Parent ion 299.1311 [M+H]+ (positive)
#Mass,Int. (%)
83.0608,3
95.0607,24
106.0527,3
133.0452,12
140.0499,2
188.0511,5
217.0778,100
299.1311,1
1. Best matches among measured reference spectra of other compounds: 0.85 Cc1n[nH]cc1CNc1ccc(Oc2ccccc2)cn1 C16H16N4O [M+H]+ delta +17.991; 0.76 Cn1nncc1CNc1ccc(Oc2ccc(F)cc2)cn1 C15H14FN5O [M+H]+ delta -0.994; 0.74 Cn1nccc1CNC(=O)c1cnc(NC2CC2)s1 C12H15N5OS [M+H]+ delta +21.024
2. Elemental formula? C16H15FN4O
3. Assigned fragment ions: 217.0778 C12H10FN2O+, 188.0511 C11H7FNO+, 95.0607 C5H7N2+
4. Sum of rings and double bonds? 11
5. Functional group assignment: benzene ring; pyridine; pyrazole; aryl fluoride
6. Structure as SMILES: Cn1cc(CNc2ccc(Oc3ccc(F)cc3)cn2)cn1
7. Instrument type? Bruker timsTOF Pro 2
8. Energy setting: 20/40/60 eV combined
9. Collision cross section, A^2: 171.2
